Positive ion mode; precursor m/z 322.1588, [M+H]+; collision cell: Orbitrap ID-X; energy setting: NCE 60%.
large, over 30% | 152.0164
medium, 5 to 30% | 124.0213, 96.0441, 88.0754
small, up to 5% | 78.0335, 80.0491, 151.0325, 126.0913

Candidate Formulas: C14H17F2N7 (+0.5 ppm), C16H23N3O2S (+1.3 ppm), C14H28NO3PS (-3.8 ppm), C15H28ClNO2S (-4.4 ppm); 16 CHNOPSFCl formulas within 5 ppm
Formula: C16H23N3O2S
Smiles: CSc1ncccc1C(=O)NCC1(N2CCOCC2)CCC1
Name: 2-(methylsulfanyl)-N-{[1-(morpholin-4-yl)cyclobutyl]methyl}pyridine-3-carboxamide
